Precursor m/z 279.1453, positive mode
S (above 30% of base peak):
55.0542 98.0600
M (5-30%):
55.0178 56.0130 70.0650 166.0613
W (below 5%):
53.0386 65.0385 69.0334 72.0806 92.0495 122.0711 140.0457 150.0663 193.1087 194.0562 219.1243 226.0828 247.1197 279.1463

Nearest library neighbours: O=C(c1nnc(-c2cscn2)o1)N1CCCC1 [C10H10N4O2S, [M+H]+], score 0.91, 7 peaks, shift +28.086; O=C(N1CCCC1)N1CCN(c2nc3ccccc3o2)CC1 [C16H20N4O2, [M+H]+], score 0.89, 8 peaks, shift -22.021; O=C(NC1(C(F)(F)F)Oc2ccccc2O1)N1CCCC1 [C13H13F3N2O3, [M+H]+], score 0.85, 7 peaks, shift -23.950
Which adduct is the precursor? [M+H]+
MolecularFormula: C13H18N4O3
Write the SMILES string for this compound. COC(=O)C1CCc2nnc(C(=O)N3CCCC3)n2C1
Instrument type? Orbitrap ID-X
Energy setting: NCE 60%
